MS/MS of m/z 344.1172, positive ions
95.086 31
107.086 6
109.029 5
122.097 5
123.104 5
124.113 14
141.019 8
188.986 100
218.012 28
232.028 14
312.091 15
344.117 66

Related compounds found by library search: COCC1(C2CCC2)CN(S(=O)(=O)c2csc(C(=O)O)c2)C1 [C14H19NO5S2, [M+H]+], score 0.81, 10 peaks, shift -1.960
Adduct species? [M+H]+
Anyone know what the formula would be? C15H21NO6S
Precursor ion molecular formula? C15H22NO6S+
Fragmentation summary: 312.091 C14H18NO5S+; 232.028 C8H10NO5S+; 218.012 C7H8NO5S+; 188.986 C6H5O5S+; 124.113 C8H14N+; 122.097 C8H12N+; 107.086 C8H11+; 95.086 C7H11+
Can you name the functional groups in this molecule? carboxylic acid, methoxy, sulfonamide, furan
Canonical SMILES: COCC1(C2CCC2)CN(S(=O)(=O)c2cc(C(=O)O)oc2C)C1
Instrument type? Bruker timsTOF Pro 2
CE: 20 eV
Collision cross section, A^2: 178.3
